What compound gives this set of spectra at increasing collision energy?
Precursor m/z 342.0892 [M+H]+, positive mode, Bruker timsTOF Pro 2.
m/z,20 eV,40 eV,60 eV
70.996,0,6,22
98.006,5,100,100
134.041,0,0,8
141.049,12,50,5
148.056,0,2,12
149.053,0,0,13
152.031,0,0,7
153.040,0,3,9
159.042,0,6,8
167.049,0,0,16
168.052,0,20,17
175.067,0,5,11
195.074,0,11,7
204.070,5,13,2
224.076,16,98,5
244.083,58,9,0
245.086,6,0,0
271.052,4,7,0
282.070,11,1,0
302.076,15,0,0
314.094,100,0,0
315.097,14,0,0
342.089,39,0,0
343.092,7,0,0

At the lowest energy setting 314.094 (C14H15F3N3S+) is the base peak; at the highest, 98.006 (C4H4NS+) is.
Fragments: 314.094 C14H15F3N3S+, 302.076 C15H13FN3OS+, 282.070 C15H12N3OS+, 224.076 C11H10F2N2O+, 204.070 C11H9FN2O+, 141.049 C6H9N2S+, 98.006 C4H4NS+
Formula: C15H14F3N3OS
Smiles: O=C1NCCN(Cc2cscn2)C1c1ccccc1C(F)(F)F
